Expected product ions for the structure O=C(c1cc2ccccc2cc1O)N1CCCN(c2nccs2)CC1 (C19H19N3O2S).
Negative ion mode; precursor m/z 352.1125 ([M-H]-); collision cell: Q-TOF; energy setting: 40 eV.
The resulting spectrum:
mz	relative abundance	label
352.1124	0.08	C19H18N3O2S-
326.0972	0.21	C17H16N3O2S-
234.0913	0.03	C16H12NO-
227.0168	0.10
222.0912	0.02	C15H12NO-
214.0870	0.03	C13H12NO2-
212.0718	0.71	C13H10NO2-
185.0594	0.03	C12H9O2-
182.0758	0.37	C8H12N3S-
143.0507	1.00	C10H7O-
125.0176	0.10	C5H5N2S-
111.0018	0.03	C4H3N2S-
99.9859	0.07
99.0024	0.27	C3H3N2S-
97.9950	0.39	C3H2N2S-
70.0663	0.02	C4H8N-
